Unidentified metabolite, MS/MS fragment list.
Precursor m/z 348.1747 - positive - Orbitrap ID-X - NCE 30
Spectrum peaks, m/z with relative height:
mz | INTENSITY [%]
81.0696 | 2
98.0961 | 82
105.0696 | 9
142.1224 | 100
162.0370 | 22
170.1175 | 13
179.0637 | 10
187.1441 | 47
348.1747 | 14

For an [M+H]+ ion, the uncharged species has mass 348.1747 - 1.0073 = 347.1674 Da.
We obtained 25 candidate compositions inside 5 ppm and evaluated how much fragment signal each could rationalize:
C15H26FN3O3S -1.3 ppm, 92%
C18H25N3O2S +1.9 ppm, 100%
C10H21N9O5 +2.5 ppm, 100%
Fragment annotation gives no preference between C18H25N3O2S and C10H21N9O5; C18H25N3O2S is the formula (+1.9 ppm, RDBE 8).
Can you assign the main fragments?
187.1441 C9H19N2O2+, loss of C9H7NS
170.1175 C9H16NO2+, loss of C9H10N2S
162.0370 C9H8NS+, loss of C9H18N2O2
142.1224 C8H16NO+, loss of C10H10N2OS
98.0961 C6H12N+, loss of C12H14N2O2S
Structural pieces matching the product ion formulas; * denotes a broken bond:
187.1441 *NC(=O)CN1CCCCC1CCO
170.1175 *C(=O)CN1CCCCC1CCO
162.0370 *CCc1nc2ccccc2s1
142.1224 *CN1CCCCC1CCO
Structure: O=C(CN1CCCCC1CCO)NCCc1nc2ccccc2s1 (C18H25N3O2S).
